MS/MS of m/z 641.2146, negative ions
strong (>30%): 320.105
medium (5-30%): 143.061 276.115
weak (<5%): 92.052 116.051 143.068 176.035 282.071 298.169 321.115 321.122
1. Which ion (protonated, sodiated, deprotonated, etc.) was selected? [2M-H]-
2. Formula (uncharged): C18H15N3O3
3. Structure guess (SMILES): N(C(=O)c1cnn(-c2ccccc2)c1)c1cc(C(=O)O)ccc1C
4. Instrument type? Bruker timsTOF Pro 2
5. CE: 20/40/60 eV combined
6. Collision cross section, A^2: 245.3
